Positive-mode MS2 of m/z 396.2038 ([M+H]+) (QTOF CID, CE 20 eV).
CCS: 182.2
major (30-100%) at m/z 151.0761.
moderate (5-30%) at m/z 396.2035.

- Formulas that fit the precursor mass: C15H30ClF4N3O2 (+0.6 ppm), C21H25N5O3 (+2.0 ppm), C20H30ClN3O3 (-2.6 ppm), C20H30ClF4N (-9.5 ppm), C11H28F3N7O3S (+9.8 ppm); 63 CHNOPSFCl formulas within 10 ppm
- Empirical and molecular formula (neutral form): C21H25N5O3
- Fragment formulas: 151.0761 C9H11O2+
- Functional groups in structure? amide; methoxy; benzene ring; pyridine; pyrazole
- Give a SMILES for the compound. C(=O)(Nc1c(C)cnn1Cc1ccc(OC)c(OC)c1)c1cc(N(C)C)ccn1
